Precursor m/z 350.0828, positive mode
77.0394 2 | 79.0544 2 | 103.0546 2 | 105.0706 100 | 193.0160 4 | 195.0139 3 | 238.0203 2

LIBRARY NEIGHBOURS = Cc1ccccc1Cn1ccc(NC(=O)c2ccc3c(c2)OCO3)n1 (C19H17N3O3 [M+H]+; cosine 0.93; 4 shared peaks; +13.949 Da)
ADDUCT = [M+Na]+
NEUTRAL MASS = 327.0929
CANDIDATE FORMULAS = C18H17NO3S (+2.0 ppm), C13H12F3N5O2 (-2.2 ppm), C10H21N3O5S2 (+4.0 ppm), C13H24Cl2NO2P (+4.3 ppm); 64 CHNOPSFCl formulas within 10 ppm
FORMULA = C18H17NO3S
FRAGMENTS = 105.0706 C8H9+
RDBE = 11
SMILES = CC(c1ccccc1)S(=O)(=O)Cc1cc(-c2ccccc2)on1
INSTRUMENT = Bruker timsTOF Pro 2
COLLISION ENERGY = 40 eV
CCS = 260.2
